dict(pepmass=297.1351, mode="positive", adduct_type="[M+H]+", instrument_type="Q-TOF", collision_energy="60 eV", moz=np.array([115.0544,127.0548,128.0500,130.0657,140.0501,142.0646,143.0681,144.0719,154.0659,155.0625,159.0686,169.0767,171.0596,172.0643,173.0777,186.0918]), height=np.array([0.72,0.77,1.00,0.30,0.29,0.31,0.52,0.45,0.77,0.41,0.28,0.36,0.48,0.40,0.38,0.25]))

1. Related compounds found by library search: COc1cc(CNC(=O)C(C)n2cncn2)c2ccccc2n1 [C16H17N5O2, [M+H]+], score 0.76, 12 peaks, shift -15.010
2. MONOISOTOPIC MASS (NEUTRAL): 296.1273
3. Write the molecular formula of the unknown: C16H16N4O2
4. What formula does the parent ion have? C16H17N4O2+
5. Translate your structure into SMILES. COc1cc(CNC(=O)Cn2cccn2)c2ccccc2n1
